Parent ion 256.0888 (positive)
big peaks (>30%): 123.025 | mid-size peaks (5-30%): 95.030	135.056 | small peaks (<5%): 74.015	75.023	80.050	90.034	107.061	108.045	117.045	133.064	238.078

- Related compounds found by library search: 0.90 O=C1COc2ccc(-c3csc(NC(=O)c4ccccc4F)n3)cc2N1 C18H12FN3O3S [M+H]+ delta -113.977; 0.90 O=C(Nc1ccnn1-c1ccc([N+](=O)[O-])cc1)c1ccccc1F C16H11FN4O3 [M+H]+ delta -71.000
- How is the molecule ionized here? [M+H]+
- Neutral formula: C14H10FN3O
- Any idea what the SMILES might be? O=C(Nc1ccc2cn[nH]c2c1)c1ccccc1F
- Instrument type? Bruker timsTOF Pro 2
- Collision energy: 40 eV
- CCS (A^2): 160.2
